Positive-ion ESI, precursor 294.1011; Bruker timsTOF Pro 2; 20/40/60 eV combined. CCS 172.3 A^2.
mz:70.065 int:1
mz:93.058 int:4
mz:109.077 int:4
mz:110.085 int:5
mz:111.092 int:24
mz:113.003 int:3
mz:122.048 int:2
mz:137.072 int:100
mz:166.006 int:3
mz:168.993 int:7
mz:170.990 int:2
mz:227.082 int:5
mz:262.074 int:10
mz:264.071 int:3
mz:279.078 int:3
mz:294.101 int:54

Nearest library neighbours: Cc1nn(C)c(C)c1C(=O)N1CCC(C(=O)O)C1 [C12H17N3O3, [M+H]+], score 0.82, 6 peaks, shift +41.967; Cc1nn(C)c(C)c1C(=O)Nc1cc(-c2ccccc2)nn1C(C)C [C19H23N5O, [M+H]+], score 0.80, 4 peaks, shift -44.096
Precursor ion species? [M+H]+
Neutral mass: 293.0931
Chemical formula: C14H16ClN3O2
Fragment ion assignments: 262.074 C13H13ClN3O+, 137.072 C7H9N2O+, 111.092 C6H11N2+
Which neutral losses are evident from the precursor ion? CH4O (methanol) to 262.074
Substructures: amide, methoxy, benzene ring, pyrazole, aryl chloride
Top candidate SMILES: COc1ccc(Cl)cc1NC(=O)c1c(C)nn(C)c1C
